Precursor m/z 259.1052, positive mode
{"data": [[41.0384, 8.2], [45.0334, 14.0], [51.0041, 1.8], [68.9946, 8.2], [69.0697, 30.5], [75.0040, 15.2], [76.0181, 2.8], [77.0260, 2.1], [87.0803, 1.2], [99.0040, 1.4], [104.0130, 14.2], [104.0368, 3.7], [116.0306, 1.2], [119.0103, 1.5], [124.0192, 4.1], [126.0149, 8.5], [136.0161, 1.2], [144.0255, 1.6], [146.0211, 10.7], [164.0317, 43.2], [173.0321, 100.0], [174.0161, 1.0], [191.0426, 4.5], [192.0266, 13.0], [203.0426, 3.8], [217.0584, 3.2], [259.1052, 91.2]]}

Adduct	[M+H]+
Formula	C12H13F3N2O
Smiles	CC(C)C1COC(c2ccc(C(F)(F)F)cn2)=N1
Instrument	Orbitrap ID-X, MSn scans merged into one pseudo-MS2
Collision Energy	NCE 20/30/40/60 merged
